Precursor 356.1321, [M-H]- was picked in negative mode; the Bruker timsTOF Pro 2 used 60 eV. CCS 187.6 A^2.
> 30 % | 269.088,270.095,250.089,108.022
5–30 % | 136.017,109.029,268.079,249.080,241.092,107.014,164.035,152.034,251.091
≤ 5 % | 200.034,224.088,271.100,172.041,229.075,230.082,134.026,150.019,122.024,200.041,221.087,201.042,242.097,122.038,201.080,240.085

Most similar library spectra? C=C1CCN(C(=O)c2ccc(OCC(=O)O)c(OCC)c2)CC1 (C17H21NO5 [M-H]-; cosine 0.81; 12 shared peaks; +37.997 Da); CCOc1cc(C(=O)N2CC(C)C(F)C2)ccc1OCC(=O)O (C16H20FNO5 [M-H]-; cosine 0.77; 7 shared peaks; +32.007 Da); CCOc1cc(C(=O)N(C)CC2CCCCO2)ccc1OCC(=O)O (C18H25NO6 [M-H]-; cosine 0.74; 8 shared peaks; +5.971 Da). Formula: C17H21F2NO5. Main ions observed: 270.095 C13H14F2NO3-, 269.088 C13H13F2NO3-, 250.089 C13H13FNO3-. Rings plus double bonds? 7. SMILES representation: CCOc1cc(C(=O)N2CCCC(F)(F)CC2)ccc1OCC(=O)O.
